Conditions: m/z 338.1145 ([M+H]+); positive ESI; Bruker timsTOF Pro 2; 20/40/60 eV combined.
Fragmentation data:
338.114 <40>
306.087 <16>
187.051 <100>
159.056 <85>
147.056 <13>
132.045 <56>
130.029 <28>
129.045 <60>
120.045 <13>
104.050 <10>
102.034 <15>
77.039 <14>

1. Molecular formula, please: C18H15N3O4
2. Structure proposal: COC(=O)c1ccccc1NC(=O)Cn1cnc2ccccc2c1=O
